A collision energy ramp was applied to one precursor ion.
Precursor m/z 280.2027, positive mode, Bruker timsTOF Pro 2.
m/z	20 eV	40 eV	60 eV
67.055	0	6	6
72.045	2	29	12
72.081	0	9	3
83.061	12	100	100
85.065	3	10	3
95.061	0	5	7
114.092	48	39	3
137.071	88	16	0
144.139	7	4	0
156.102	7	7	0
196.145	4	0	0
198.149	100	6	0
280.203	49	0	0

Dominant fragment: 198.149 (C11H20NO2+) at low energy, 83.061 (C4H7N2+) at high energy.
1. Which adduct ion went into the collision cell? [M+H]+
2. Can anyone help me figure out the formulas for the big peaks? 198.149 C11H20NO2+, 137.071 C7H9N2O+, 114.092 C6H12NO+, 83.061 C4H7N2+
3. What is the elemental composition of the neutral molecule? C15H25N3O2
4. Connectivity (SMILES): Cc1cnn(CCC(=O)N(C(C)C)C2CCOCC2)c1
